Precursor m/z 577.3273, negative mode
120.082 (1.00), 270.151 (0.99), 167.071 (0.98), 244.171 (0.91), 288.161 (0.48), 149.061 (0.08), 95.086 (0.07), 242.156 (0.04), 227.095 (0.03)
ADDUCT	[2M-H]-
NEUTRAL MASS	289.1678
FORMULA	C17H23NO3
SMILES	OC(=O)C1(CC(=O)Nc2cccc(CC)c2)CCCCC1
INSTRUMENT	Bruker timsTOF Pro 2
COLLISION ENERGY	60 eV
CCS	238.8
